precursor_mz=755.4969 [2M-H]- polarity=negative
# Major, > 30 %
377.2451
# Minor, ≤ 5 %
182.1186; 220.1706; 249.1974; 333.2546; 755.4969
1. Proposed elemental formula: C21H34N2O4
2. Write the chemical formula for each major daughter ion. 377.2451 C21H33N2O4-; 333.2546 C20H33N2O2-
3. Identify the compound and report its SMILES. C1C(C(=O)N2CCC(C(=O)O)C3CCCCC32)CCCN1C(=O)C(C)CC
4. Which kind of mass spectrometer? Bruker timsTOF Pro 2
5. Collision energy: stepped 20/40/60 eV
6. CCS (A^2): 279.8
